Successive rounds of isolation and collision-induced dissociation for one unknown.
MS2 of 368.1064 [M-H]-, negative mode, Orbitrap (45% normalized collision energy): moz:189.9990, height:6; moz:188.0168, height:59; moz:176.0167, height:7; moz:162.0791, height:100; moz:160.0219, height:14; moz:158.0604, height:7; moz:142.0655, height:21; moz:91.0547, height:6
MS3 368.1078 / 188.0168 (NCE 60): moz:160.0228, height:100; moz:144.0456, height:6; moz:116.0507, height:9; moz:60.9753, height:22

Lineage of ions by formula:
C19H18N3O3S-, minus C9H12N2O2 gives C10H6NOS-
{"formula": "C19H19N3O3S", "smiles": "CNC(=O)Cc1ccc(NS(=O)(=O)c2c(C)ccc3cccnc23)cc1"}
